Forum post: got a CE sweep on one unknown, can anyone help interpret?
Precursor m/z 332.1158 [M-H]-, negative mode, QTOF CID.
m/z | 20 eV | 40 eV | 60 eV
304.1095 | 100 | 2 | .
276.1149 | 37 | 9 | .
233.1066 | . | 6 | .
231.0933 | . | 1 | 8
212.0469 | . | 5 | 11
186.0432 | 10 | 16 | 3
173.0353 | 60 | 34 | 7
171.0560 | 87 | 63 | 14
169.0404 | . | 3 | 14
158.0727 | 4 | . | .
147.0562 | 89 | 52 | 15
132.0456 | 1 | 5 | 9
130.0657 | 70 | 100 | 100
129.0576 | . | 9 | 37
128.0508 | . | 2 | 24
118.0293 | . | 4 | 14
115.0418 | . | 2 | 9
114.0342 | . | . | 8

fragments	304.1095 C18H14N3O2-, 276.1149 C17H14N3O-, 212.0469 C11H6N3O2-, 173.0353 C9H5N2O2-, 171.0560 C10H7N2O-, 169.0404 C10H5N2O-, 147.0562 C8H7N2O-, 118.0293 C7H4NO-
formula	C18H15N5O2
smiles	Cc1cccc(-n2cc(C(=O)Nc3ccc4c(c3)C(=O)NC4)nn2)c1
